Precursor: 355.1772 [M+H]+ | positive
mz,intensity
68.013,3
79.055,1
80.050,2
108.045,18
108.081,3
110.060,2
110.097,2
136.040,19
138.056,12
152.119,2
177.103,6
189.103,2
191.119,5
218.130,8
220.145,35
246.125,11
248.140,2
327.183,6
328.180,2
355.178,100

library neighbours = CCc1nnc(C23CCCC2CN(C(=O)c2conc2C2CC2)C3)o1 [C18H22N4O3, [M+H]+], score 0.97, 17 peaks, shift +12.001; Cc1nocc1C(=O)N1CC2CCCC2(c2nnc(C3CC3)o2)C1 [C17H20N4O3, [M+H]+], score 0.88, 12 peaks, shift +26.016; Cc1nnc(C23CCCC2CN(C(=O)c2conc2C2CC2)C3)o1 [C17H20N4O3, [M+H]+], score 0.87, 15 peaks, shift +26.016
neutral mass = 354.1692
candidate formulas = C14H25F3N4OS (-0.5 ppm), C19H22N4O3 (+2.1 ppm), C16H28F2O4S (+6.5 ppm); 51 CHNOPSFCl formulas within 10 ppm
formula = C19H22N4O3
fragments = 246.125 C13H16N3O2+; 220.145 C12H18N3O+; 138.056 C7H8NO2+; 136.040 C7H6NO2+; 108.045 C6H6NO+
smiles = C1N(C(=O)c2conc2C2CC2)CC2CCCC12c1nnc(C2CC2)o1
instrument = Bruker timsTOF Pro 2
collision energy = stepped 20/40/60 eV
ccs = 185.8
